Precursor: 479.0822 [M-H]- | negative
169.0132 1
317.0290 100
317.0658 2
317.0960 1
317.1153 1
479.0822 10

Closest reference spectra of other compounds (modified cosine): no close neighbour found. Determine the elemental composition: C21H20O13. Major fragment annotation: 317.0290 C15H9O8-. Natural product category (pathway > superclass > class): Shikimates and Phenylpropanoids > Flavonoids. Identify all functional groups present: phenol, alcohol, glycoside, benzene ring. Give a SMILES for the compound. O=c1c(O)c(-c2ccc(O)c(O)c2)oc2c(OC3OC(CO)C(O)C(O)C3O)c(O)cc(O)c12. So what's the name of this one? Gossypin. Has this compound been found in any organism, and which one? Phedimus kamtschaticus. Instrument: Orbitrap ID-X. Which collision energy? 20% (normalized).
